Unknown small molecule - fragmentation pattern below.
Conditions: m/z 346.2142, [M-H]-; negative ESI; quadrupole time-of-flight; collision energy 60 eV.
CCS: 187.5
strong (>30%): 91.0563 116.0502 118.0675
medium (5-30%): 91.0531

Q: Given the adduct [M-H]-, what is the neutral mass? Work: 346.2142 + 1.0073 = 347.2215 Da.
Accurate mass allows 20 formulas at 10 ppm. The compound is C19H29N3O3 (+1.7 ppm, 7 rings plus double bonds).
Assign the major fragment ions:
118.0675 C8H8N-, loss of C11H20N2O3
116.0502 C8H6N-, loss of C11H22N2O3
91.0563 C7H7-, loss of C12H21N3O3
Each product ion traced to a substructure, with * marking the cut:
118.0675 *NC(*)Cc1ccccc1
116.0502 *NC(*)Cc1ccccc1
91.0563 *Cc1ccccc1
The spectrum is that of (2R)-2-hydroxy-3-methyl-N-[1-(4-methylpiperazin-1-yl)-1-oxo-3-phenylpropan-2-yl]butanamide, C19H29N3O3, SMILES c1ccc(CC(NC(=O)C(O)C(C)C)C(=O)N2CCN(C)CC2)cc1.
